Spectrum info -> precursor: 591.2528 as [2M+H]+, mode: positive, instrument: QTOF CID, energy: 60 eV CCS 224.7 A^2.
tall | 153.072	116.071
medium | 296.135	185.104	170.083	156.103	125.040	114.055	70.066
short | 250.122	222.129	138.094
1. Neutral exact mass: 295.1220
2. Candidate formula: C15H18FNO4
3. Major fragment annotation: 185.104 C9H15NO3+; 125.040 C7H6FO+; 116.071 C5H10NO2+; 114.055 C5H8NO2+; 70.066 C4H8N+
4. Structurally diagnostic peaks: 70.066 = pyrrolinium (proline/pyrrolidine immonium)
5. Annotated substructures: carboxylic acid, amide, benzene ring, pyrrolidine, aryl fluoride
6. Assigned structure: c1(F)ccccc1OC(CC)C(=O)N1CCCC1C(=O)O
